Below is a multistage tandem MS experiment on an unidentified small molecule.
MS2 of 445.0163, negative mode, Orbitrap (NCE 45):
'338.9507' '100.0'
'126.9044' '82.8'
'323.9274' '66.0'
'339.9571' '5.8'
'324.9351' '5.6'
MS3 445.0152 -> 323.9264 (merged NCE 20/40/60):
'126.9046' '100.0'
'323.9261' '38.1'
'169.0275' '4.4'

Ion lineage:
C18H14IN4O2- -(C8H11N)-> C10H3IN3O2-
{"adduct": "[M-H]-", "formula": "C18H15IN4O2", "smiles": "c1c(OC)c(I)cc2ncc3[nH]c(=O)n(C(C)c4ccccn4)c3c12"}
